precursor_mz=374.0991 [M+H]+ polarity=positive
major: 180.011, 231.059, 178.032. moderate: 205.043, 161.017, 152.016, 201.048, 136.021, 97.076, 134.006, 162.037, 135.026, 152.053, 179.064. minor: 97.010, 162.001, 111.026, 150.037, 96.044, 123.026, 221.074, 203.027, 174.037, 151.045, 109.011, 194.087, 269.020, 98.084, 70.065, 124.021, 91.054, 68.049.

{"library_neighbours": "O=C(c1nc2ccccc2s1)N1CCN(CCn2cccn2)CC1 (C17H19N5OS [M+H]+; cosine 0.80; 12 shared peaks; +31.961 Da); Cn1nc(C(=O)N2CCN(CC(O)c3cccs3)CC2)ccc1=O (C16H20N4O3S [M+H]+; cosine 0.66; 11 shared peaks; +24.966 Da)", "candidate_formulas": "C18H19N3O2S2 (-0.1 ppm), C23H13F2NO2 (+1.0 ppm), C10H20F4NO7P (+1.3 ppm), C11H16FN9OS2 (+4.0 ppm), C12H21ClF5NO2S (+4.4 ppm); 62 CHNOPSFCl formulas within 5 ppm", "formula": "C18H19N3O2S2", "fragments": "231.059 C12H11N2OS+, 205.043 C10H9N2OS+, 201.048 C11H9N2S+, 178.032 C9H8NOS+, 161.017 C8H5N2S+, 152.016 C7H6NOS+, 136.021 C7H6NS+, 97.076 C5H9N2+", "rdbe": "11", "smiles": "C1CN(CC(O)c2cccs2)CCN1C(=O)c1nc2ccccc2s1", "instrument": "Orbitrap ID-X", "collision_energy": "60% (normalized)"}
